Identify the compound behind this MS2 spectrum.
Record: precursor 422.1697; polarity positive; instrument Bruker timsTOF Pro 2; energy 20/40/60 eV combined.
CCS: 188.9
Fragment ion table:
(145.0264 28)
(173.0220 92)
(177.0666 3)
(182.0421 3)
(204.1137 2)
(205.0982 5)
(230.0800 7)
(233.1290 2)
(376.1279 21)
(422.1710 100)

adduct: [M+H]+
formula: C21H22F3N3O3
smiles: CCOC(=O)c1ccc(N2CCCN(C(=O)c3ccccc3C(F)(F)F)CC2)nc1
